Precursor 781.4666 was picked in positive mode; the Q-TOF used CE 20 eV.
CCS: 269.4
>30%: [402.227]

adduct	[2M+Na]+
formula	C19H30FN5O2
